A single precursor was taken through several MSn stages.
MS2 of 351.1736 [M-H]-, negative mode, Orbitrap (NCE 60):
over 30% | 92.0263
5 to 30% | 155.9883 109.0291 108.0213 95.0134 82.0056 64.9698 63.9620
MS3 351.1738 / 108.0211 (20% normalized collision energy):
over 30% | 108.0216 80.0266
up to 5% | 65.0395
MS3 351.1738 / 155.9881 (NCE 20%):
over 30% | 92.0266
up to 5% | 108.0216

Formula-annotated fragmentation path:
C18H27N2O3S-, minus C12H23N2 gives C6H4O3S-
1. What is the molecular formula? C18H28N2O3S
2. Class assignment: Benzenesulfonamides
3. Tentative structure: N1(CCC2CCCN2S(=O)(=O)c2cccc(O)c2)CCC(C)CC1
